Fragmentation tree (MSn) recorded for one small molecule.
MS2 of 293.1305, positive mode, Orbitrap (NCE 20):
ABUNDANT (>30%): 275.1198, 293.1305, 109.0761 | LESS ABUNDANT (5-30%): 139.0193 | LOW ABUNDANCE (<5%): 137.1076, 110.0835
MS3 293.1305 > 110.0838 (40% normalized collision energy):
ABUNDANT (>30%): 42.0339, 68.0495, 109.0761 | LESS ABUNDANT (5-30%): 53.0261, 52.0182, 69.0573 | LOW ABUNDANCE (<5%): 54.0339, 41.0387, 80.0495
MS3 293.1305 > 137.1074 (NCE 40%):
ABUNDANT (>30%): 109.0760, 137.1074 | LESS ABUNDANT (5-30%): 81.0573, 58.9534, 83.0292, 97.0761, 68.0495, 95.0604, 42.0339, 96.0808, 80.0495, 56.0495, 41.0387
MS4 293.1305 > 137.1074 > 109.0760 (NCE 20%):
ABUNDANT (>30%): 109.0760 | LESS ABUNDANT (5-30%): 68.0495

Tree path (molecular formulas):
C15H18FN2O3+ -(C9H8FO3)-> C6H10N2+
C15H18FN2O3+ -(C7H5FO3)-> C8H13N2+ -(C2H4)-> C6H9N2+
Q: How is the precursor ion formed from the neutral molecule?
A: [M+H]+
Q: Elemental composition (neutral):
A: C15H17FN2O3
Q: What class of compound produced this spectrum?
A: Benzene and substituted derivatives / Benzoic acids and derivatives
Q: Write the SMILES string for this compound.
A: Cc1n[nH]c(C)c1CCCOc1cc(C(=O)O)ccc1F
Q: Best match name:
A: Acoramidis
